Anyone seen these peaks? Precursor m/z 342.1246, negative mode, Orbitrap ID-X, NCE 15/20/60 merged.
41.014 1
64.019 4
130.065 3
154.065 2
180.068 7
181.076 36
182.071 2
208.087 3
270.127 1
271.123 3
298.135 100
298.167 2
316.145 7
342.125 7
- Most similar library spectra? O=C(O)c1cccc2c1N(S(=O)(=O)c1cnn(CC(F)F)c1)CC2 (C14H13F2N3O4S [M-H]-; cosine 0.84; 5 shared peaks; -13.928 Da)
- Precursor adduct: [M-H]-
- Formula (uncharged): C21H17N3O2
- What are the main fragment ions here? 298.135 C20H16N3-
- Give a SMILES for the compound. Cc1ccc(-c2cc(C(=O)O)c3c(-c4ccc(C)cc4)[nH]nc3n2)cc1
